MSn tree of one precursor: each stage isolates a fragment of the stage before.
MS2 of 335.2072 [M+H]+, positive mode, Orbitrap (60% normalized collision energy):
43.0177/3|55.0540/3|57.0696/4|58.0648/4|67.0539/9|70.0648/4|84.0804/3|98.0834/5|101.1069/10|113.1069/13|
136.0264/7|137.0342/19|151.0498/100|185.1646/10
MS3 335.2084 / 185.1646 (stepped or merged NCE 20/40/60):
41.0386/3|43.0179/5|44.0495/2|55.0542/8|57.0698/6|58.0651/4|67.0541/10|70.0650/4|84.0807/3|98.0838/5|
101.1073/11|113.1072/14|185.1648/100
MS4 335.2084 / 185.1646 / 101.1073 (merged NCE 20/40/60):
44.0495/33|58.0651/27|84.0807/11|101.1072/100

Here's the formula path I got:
C17H27N4O3+, minus C7H6N2O2 gives C10H21N2O+, minus C5H8O gives C5H13N2+
From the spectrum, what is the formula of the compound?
C17H26N4O3
SMILES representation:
COc1cc(NC(=O)N2CCN(C3CCOCC3)CC2C)ccn1
